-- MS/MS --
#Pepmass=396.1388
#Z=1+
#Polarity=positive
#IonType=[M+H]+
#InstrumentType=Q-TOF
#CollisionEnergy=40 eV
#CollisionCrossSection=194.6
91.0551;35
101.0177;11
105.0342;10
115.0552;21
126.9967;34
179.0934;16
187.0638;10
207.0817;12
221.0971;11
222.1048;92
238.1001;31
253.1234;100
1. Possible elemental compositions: C15H27Cl2N5OS (+0.5 ppm), C21H21N3O3S (+2.9 ppm), C13H17F4N7O3 (-3.5 ppm), C16H28Cl2N3O2P (+4.8 ppm), C22H22NO4P (+7.3 ppm); 136 CHNOPSFCl formulas within 10 ppm
2. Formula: C21H21N3O3S
3. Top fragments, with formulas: 253.1234 C17H17O2+, 179.0934 C10H13NO2+, 126.9967 C4H3N2OS+, 115.0552 C9H7+, 91.0551 C7H7+
4. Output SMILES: COc1cc2c(cc1OC)CCN(C(=O)Nc1nccs1)C2c1ccccc1
5. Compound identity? 6,7-dimethoxy-1-phenyl-N-(1,3-thiazol-2-yl)-1,2,3,4-tetrahydroisoquinoline-2-carboxamide
